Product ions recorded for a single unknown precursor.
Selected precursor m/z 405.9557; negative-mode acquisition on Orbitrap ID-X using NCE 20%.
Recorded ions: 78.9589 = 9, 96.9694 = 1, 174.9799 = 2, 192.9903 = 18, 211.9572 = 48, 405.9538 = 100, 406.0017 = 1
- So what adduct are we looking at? [M-H]-
- What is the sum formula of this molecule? C10H11BrN5O6P
- Substance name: 8-Br-cAMP
- Write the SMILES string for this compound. Nc1ncnc2c1nc(Br)n2C1OC2COP(=O)(O)OC2C1O
